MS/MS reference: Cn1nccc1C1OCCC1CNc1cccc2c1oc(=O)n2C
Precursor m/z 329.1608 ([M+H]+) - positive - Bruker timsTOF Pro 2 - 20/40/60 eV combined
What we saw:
329.162; 4 = C17H21N4O3+ | 177.067; 74 = C9H9N2O2+ | 161.035; 6 = C8H5N2O2+ | 153.103; 100 = C8H13N2O+ | 149.072; 8 = C8H9N2O+ | 149.048; 4 | 135.092; 4 = C8H11N2+ | 134.048; 8 = C7H6N2O+ | 123.092; 8 = C7H11N2+ | 122.084; 6 = C7H10N2+ | 121.077; 5 = C7H9N2+ | 120.045; 2 = C7H6NO+ | 107.062; 2 = C6H7N2+ | 95.063; 3 = C5H7N2+ | 94.064; 5 | 80.050; 2 = C5H6N+
CCS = 169.8
